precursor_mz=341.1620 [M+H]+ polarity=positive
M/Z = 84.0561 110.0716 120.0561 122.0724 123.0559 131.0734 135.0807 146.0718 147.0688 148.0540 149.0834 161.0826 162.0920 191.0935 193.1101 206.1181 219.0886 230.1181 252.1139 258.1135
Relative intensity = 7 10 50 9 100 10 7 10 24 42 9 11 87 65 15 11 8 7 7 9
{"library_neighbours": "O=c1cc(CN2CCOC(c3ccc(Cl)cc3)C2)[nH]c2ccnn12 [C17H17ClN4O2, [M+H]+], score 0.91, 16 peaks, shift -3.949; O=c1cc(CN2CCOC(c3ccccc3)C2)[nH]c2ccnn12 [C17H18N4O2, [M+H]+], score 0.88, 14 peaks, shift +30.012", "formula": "C18H20N4O3", "fragments": "191.0935 C9H11N4O+, 162.0920 C10H12NO+, 120.0561 C6H6N3+", "groups": "methoxy; tertiary amine; benzene ring; morpholine; pyrazole; pyrimidine", "smiles": "COc1cccc(C2CN(Cc3cc(=O)n4nccc4[nH]3)CCO2)c1", "instrument": "Bruker timsTOF Pro 2", "collision_energy": "40 eV"}
